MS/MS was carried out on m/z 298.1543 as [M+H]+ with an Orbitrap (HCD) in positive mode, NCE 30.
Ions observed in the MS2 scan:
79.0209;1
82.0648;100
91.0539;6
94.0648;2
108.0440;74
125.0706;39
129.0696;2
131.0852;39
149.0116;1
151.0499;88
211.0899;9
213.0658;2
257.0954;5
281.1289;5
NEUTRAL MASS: 297.1477
PRECURSOR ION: C17H20N3O2+
FRAGMENTS: 281.1289 C17H17N2O2+; 151.0499 C7H7N2O2+; 131.0852 C10H11+; 125.0706 C6H9N2O+; 108.0440 C6H6NO+; 91.0539 C7H7+; 82.0648 C5H8N+
NEUTRAL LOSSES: H3N (ammonia) to 281.1289
DIAGNOSTIC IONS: 91.0539 = benzyl/tropylium
FORMULA: C17H19N3O2
RDBE: 10
GROUPS: amide; benzene ring
SMILES: Cn1cc(C(N)=O)cc1C(=O)NCC1CC1c1ccccc1
